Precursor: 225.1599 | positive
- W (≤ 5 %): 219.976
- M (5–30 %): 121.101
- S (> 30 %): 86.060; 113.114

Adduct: [M+H-CH3OH]+
Monoisotopic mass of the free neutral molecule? 256.1787
Q: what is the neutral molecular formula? C13H24N2O3
Precursor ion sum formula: C12H21N2O2+
Label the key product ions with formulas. 86.060 C4H8NO+
Note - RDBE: 3
Report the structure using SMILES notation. COC1(C)CC(NC(=O)C2CNCCO2)C1(C)C
MS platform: Bruker timsTOF Pro 2
Energy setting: 40 eV
CCS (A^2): 155.5
